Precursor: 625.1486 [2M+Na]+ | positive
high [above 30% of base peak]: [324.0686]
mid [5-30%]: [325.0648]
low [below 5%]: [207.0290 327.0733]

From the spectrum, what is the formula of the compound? C13H16FNO4S. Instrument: Bruker timsTOF Pro 2. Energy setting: 40 eV. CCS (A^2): 236.8.
